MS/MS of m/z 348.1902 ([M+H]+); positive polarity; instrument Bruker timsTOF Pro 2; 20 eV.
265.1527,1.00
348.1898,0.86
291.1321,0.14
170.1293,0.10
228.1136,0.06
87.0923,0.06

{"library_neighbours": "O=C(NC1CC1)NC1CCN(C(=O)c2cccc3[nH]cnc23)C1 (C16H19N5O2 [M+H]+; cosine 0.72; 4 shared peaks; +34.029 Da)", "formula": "C16H24F3N3O2", "smiles": "O=C(NC1CC1)NC1CCN(C(=O)C2CCCC(C(F)(F)F)C2)C1", "name": "3-cyclopropyl-1-{1-[3-(trifluoromethyl)cyclohexanecarbonyl]pyrrolidin-3-yl}urea"}
